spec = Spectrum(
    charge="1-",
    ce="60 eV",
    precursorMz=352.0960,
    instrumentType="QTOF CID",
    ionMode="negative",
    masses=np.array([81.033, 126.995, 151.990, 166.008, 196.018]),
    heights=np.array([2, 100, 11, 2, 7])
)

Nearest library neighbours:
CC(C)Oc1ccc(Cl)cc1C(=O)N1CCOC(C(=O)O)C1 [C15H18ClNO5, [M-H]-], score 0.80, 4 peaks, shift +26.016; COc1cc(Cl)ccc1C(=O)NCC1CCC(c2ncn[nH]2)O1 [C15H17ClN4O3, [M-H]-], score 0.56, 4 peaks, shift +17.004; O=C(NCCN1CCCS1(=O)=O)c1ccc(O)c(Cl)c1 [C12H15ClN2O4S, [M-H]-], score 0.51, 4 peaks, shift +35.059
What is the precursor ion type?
[M-H]-
Formula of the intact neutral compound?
C17H20ClNO5
The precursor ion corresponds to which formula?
C17H19ClNO5-
Major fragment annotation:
196.018 C9H7ClNO2-; 151.990 C7H3ClNO-; 126.995 C6H4ClO-
Structural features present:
carboxylic acid, amide, benzene ring, morpholine, aryl chloride
Proposed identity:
4-[5-chloro-2-(cyclopentyloxy)benzoyl]morpholine-2-carboxylic acid
Translate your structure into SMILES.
O=C(O)C1CN(C(=O)c2cc(Cl)ccc2OC2CCCC2)CCO1
